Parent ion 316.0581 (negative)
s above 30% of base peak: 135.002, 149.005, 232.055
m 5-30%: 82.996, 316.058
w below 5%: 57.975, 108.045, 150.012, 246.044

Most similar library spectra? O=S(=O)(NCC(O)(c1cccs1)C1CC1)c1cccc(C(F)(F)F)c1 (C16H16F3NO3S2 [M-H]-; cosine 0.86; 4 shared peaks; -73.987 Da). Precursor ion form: [M-H]-. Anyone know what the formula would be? C15H15N3OS2. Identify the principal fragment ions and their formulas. 232.055 C11H10N3OS-; 149.005 C6H3N3S-; 135.002 C6H3N2S-. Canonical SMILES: OC(CNc1nc2cnccc2s1)(c1cccs1)C1CC1. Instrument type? Orbitrap ID-X. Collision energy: NCE 20/30/60 merged.
